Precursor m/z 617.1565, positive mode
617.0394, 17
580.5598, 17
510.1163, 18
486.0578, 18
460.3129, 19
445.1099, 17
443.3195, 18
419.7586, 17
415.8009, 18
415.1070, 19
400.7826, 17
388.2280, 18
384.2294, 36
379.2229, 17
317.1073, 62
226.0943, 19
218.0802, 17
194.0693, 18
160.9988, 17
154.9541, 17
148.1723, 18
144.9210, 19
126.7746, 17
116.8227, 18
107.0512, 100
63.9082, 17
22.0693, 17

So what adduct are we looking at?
[2M+Na]+
Neutral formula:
C17H15NO2S
Degrees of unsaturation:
11
Molecular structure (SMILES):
Cc1ccc(S(=O)(=O)Cc2cccc3cccnc23)cc1
MS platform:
Bruker timsTOF Pro 2
Energy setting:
stepped 20/40/60 eV
Collision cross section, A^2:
258.1
